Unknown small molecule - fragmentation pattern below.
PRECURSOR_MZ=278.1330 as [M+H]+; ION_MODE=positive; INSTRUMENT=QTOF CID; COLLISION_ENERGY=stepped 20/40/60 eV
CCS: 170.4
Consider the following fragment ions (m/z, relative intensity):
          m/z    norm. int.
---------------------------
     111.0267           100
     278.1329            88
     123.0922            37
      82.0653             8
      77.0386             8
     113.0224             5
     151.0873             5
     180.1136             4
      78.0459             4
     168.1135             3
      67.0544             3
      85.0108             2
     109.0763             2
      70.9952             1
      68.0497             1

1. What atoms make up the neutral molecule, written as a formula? C14H19N3OS
2. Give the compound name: N-[(3-methylthiophen-2-yl)methyl]-2-(1,3,5-trimethyl-1H-pyrazol-4-yl)acetamide
3. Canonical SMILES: Cc1ccsc1CNC(=O)Cc1c(C)nn(C)c1C
